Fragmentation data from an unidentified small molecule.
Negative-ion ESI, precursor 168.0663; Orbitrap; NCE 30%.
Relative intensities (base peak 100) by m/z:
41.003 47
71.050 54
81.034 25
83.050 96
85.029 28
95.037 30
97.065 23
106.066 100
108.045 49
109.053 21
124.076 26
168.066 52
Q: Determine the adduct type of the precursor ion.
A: [M-H]-
Q: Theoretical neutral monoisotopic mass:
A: 169.0739
Q: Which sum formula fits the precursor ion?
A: C8H10NO3-
Q: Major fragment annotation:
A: 108.045 C6H6NO-; 106.066 C7H8N-; 41.003 C2HO-
Q: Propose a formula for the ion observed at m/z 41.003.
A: C2HO-
Q: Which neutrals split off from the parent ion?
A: C2H4O2 (acetic acid) to 108.045
Q: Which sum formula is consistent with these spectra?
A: C8H11NO3
Q: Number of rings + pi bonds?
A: 4
Q: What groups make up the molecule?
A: carboxylic acid
Q: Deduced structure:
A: Cc1noc(C)c1CCC(=O)O
